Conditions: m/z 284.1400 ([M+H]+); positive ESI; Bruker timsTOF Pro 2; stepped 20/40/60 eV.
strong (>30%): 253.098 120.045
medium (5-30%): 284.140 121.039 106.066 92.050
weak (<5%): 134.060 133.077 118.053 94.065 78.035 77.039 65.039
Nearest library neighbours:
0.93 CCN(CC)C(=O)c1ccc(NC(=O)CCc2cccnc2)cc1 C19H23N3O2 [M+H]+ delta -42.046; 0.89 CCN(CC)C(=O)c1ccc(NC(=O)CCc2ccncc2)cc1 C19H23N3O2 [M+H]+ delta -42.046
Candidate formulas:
C13H18FN3O3 (-1.8 ppm), C7H19FN7O2P (+1.9 ppm), C16H17N3O2 (+2.3 ppm), C10H19F2N3O4 (-5.8 ppm), C8H22ClN7S (-6.6 ppm); 20 CHNOPSFCl formulas within 10 ppm
Formula:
C16H17N3O2
How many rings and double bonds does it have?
10
What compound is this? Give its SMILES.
CNC(=O)c1ccc(NC(=O)CCc2cccnc2)cc1
